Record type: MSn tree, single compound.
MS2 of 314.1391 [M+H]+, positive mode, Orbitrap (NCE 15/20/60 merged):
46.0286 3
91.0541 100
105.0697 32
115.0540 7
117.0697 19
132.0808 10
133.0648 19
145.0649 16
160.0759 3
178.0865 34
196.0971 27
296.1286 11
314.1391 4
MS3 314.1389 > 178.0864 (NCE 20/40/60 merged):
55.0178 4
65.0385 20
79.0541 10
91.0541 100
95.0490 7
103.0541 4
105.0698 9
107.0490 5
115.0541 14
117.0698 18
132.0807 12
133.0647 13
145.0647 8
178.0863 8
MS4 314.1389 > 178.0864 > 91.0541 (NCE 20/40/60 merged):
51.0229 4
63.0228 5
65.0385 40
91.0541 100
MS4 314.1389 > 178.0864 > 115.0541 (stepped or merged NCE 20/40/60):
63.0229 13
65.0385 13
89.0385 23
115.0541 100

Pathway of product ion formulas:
C18H20NO4+ -(C8H8O2)-> C10H12NO2+ -(C3H5NO2)-> C7H7+
C18H20NO4+ -(C8H8O2)-> C10H12NO2+ -(CH5NO2)-> C9H7+
FORMULA: C18H19NO4
CLASS: Phenylpropanoids and polyketides / Phenylpropanoic acids
SMILES: O=C(O)C(Cc1ccccc1)CN(O)C(=O)Cc1ccccc1
NAME: CPA inhibitor
